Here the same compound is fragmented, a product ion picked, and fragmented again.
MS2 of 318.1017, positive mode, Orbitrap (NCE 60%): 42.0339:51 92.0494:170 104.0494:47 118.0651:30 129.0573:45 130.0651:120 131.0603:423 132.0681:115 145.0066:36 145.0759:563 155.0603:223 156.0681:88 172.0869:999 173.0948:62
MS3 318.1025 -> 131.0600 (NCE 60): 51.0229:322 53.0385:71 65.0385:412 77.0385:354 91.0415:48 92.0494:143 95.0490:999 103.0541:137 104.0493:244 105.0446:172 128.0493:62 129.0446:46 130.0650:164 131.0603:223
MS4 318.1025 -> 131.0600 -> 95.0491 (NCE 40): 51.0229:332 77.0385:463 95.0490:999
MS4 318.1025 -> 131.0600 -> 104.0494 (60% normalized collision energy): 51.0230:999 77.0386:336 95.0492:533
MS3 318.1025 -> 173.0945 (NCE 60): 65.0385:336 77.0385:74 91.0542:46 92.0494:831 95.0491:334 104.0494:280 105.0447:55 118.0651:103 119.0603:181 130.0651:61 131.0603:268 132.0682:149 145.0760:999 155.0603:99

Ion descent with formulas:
C14H16N5O2S+ -(C4H5N2O2S)-> C10H11N3+
Adduct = [M+H]+
Formula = C14H15N5O2S
Smiles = Cc1cc(NS(=O)(=O)c2cnn(C)c2)n(-c2ccccc2)n1
